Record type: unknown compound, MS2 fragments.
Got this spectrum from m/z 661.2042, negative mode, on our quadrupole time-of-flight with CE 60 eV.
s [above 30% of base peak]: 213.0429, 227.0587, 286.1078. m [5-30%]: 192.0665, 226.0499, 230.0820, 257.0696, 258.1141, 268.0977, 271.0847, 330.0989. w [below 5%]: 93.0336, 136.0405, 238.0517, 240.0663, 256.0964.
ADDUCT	[2M-H]-
NEUTRAL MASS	331.1056
FRAGMENTS	330.0989 C17H16NO6-, 286.1078 C16H16NO4-, 268.0977 C16H14NO3-, 258.1141 C15H16NO3-, 256.0964 C15H14NO3-, 230.0820 C13H12NO3-, 226.0499 C13H8NO3-, 192.0665 C10H10NO3-
FORMULA	C17H17NO6
SMILES	Cc1oc(CNC(=O)c2ccc3c(c2)OCCCO3)cc1C(=O)O
